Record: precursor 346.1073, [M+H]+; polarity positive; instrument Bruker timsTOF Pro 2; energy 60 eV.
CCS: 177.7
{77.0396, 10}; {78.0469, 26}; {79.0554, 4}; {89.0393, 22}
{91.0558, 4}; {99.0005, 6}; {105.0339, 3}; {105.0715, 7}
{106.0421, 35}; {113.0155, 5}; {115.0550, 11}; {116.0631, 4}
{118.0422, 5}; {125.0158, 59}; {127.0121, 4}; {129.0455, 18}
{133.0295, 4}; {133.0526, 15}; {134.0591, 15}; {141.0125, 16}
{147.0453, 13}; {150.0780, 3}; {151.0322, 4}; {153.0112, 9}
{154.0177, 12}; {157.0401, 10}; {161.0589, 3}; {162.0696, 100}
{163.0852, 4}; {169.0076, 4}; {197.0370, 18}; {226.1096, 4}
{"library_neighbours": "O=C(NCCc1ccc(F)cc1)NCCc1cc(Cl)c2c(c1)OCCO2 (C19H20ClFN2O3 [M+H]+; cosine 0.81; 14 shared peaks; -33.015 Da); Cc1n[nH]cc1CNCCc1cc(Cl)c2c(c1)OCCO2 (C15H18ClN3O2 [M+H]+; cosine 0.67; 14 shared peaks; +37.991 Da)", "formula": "C16H16ClN5O2", "precursor_ion": "C16H17ClN5O2+", "fragments": "197.0370 C10H10ClO2+; 125.0158 C7H6Cl+; 89.0393 C7H5+", "rdbe": "11", "smiles": "Cn1cc2c(NCCc3cc(Cl)c4c(c3)OCCO4)ncnc2n1", "name": "N-[2-(8-chloro-2,3-dihydro-1,4-benzodioxin-6-yl)ethyl]-2-methyl-2H-pyrazolo[3,4-d]pyrimidin-4-amine"}
